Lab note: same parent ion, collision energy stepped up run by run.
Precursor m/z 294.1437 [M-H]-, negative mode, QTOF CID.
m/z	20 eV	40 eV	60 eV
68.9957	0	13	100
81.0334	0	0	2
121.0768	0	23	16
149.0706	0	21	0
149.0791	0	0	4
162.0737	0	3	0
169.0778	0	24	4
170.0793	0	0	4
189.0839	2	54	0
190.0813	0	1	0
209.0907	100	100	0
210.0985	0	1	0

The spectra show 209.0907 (C8H12F3N2O-) as the strongest signal at low energy, with 68.9957 (CF3-) taking its place at high energy.
Q: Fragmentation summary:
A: 209.0907 C8H12F3N2O-, 169.0778 C8H10FN2O-, 149.0706 C8H9N2O-, 121.0768 C7H9N2-, 68.9957 CF3-
Q: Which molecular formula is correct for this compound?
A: C12H20F3N3O2
Q: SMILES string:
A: CC(C)NC(=O)N1CCCC(C(=O)NCC(F)(F)F)C1
